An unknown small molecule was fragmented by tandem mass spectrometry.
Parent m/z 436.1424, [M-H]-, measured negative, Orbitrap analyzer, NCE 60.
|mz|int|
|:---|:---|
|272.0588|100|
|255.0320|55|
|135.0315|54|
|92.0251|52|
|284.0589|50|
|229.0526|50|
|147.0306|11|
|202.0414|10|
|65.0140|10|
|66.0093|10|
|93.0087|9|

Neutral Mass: 437.1499
Precursor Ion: C22H19FN5O4-
Fragments: 284.0589 C13H7FN5O2-, 272.0588 C12H7FN5O2-, 255.0320 C12H4FN4O2-, 229.0526 C11H6FN4O-, 135.0315 C5H3N4O-
Formula: C22H20FN5O4
Rdbe: 15
Groups: methoxy, aniline nitrogen, benzene ring, pyrimidine, aryl fluoride
Smiles: COc1ccc(CCNc2ncc3c(=O)n(-c4cccc(F)c4)c(=O)[nH]c3n2)cc1OC
